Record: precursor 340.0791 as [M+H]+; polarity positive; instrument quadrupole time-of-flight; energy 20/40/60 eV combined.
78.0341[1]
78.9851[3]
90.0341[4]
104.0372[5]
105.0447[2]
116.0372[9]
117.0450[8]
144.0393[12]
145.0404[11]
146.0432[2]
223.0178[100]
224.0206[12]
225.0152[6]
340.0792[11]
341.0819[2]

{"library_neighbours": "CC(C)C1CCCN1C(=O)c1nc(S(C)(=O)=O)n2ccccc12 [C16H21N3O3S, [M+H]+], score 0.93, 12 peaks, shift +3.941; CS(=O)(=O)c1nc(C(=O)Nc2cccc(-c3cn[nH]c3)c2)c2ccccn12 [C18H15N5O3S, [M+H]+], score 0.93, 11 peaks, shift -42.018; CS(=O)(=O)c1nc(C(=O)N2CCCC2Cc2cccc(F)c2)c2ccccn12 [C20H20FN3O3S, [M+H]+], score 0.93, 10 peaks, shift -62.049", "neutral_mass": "339.0711", "candidate_formulas": "C22H13NOS (+0.1 ppm), C10H14FN3O9 (+1.2 ppm), C14H17N3O3S2 (+2.0 ppm), C10H17N3O8S (-5.3 ppm), C7H20ClFN5O3PS (+6.3 ppm); 93 CHNOPSFCl formulas within 10 ppm", "formula": "C14H17N3O3S2", "fragments": "223.0178 C9H7N2O3S+; 145.0404 C8H5N2O+; 117.0450 C7H5N2+; 116.0372 C7H4N2+; 78.9851 CH3O2S+", "rdbe": "8", "groups": "amide, sulfone, thioether, pyridine, imidazole", "smiles": "CS(=O)(=O)c1nc(C(=O)N2CCCSCC2)c2ccccn12"}
